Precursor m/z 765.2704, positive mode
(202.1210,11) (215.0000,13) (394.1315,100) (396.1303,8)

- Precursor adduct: [2M+Na]+
- Which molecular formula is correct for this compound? C18H21N5O2S
- Interpreted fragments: 215.0000 C7H4N4NaOS+, 202.1210 C11H17NNaO+
- Which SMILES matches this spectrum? CCC(O)CN(Cc1ccccc1)C(=O)Nc1c[nH]nc1-c1nccs1
- Which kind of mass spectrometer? Bruker timsTOF Pro 2
- Collision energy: 20/40/60 eV combined
- CCS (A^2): 265.5
